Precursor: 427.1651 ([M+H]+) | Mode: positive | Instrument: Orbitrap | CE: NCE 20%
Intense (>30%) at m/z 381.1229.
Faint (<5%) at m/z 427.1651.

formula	C26H22N2O4
smiles	CCOC(=O)c1nn(-c2cccc(OC)c2)c(-c2ccccc2)c1C(=O)c1ccccc1
